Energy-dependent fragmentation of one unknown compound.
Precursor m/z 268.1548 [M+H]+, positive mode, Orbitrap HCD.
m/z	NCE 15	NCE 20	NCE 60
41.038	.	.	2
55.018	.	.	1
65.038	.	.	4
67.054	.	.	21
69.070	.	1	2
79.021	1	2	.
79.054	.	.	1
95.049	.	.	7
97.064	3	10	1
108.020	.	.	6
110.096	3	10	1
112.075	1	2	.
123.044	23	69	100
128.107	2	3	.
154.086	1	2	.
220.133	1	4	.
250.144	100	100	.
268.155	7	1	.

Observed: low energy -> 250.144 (C14H20NO3+) base peak; high energy -> 123.044 (C7H7O2+) base peak.
Major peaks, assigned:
250.144 C14H20NO3+; 123.044 C7H7O2+; 110.096 C7H12N+; 67.054 C5H7+
Based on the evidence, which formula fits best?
C14H21NO4
Resolved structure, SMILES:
CCc1occc1C(=O)N(C)CC1(O)CCOCC1
What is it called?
2-ethyl-N-[(4-hydroxyoxan-4-yl)methyl]-N-methylfuran-3-carboxamide
